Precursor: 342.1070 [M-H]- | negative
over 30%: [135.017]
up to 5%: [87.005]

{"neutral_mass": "343.1144", "candidate_formulas": "C15H16F3N3O3 (-0.3 ppm), C14H27Cl2NO2S (+0.9 ppm), C11H22ClN3O7 (-1.0 ppm), C19H19FNO2P (+1.6 ppm), C11H18N7O4P (-4.4 ppm); 40 CHNOPSFCl formulas within 5 ppm", "formula": "C15H16F3N3O3", "groups": "amide; methoxy; benzene ring; pyrazole; trifluoromethyl", "smiles": "COc1cc(OC)cc(C(=O)NCCn2ccc(C(F)(F)F)n2)c1", "instrument": "Orbitrap ID-X", "collision_energy": "NCE 60%"}
